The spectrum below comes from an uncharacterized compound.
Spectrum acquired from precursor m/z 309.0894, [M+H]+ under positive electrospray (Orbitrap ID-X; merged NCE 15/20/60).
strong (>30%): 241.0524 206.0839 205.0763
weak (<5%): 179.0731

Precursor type [M+H]+; M(neutral) = 309.0894 - 1.0073 = 308.0821 Da.
Formula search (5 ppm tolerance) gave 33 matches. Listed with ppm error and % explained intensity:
C15H9FN6O -0.2 ppm, 100%
C8H17N6O3PS +0.3 ppm, 100%
C9H17ClN6O2S -0.3 ppm, 100%
C7H11ClF2N10 -1.1 ppm, 100%
C17H13ClN4 -2.4 ppm, 100%
Result: C17H13ClN4 (-2.4 ppm, RDBE 13). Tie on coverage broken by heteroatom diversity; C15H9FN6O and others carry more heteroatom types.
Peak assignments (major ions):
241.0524 C14H10ClN2+, loss of C3H4N2
206.0839 C14H10N2+, loss of C3H4ClN2
205.0763 C14H9N2+, loss of C3H5ClN2
Fragment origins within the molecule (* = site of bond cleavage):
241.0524 *C(c1cccc(Cl)c1)c1ccc2nc[nH]c2c1
206.0839 *c1cccc(C(*)c2ccc3nc[nH]c3c2)c1
205.0763 *c1cccc(C(*)c2ccc3nc[nH]c3c2)c1
Verdict: Liarozole, formula C17H13ClN4, SMILES c1nc2ccc(C(c3cccc(Cl)c3)n3ccnc3)cc2[nH]1.
